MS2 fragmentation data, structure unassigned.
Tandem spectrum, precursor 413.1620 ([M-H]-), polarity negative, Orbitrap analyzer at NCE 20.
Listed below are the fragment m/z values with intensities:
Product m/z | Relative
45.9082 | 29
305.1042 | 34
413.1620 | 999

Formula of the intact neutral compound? C24H22N4O3
Annotated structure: CC(NC(=O)OCc1ccccc1)c1ccc(C(=O)Nc2ccnc3[nH]ccc23)cc1
